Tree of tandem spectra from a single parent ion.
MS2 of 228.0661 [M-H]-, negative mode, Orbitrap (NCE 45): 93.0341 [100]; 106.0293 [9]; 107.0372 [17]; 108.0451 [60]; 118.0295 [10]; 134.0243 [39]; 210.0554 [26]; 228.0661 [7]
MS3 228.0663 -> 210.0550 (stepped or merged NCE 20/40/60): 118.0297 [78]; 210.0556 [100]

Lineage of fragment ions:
C13H10NO3- -(H2O)-> C13H8NO2-
{"formula": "C13H11NO3", "smiles": "O=C(Nc1ccc(O)cc1)c1ccccc1O", "name": "osalmid"}
